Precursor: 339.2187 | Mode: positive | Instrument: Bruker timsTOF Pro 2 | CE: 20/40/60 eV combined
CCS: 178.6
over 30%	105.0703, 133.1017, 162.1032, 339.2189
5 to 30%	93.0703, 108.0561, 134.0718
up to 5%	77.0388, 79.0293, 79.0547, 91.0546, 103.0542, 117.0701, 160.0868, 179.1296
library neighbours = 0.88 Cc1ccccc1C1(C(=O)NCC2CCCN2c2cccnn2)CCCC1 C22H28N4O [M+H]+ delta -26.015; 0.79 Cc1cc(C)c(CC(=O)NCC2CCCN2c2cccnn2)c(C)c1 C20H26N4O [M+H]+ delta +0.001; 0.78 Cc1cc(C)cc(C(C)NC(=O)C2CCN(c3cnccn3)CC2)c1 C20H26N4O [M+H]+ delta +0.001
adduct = [M+H]+
formula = C20H26N4O
fragments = 162.1032 C9H12N3+, 134.0718 C7H8N3+, 133.1017 C10H13+, 108.0561 C5H6N3+, 93.0703 C7H9+
smiles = Cc1ccc(C(C)(C)C(=O)NC2CCCN(c3ncccn3)C2)cc1
